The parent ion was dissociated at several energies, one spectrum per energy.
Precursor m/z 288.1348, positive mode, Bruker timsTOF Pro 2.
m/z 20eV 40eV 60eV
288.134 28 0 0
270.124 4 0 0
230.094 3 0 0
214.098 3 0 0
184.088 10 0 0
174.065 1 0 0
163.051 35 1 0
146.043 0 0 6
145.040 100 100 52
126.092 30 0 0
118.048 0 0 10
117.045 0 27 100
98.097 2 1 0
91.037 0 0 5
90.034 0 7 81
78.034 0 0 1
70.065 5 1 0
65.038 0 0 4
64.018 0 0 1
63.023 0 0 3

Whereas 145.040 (C8H5N2O+) is the most intense fragment under gentle conditions, 117.045 (C7H5N2+) prevails under harsh ones.
Anyone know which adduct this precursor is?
[M+H]+
Main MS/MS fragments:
145.040 C8H5N2O+; 126.092 C7H12NO+; 117.045 C7H5N2+; 90.034 C6H4N+
Assigned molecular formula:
C15H17N3O3
Any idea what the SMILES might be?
C1CC1N(CC(C)C(=O)O)C(=O)c1cn2ccccc2n1
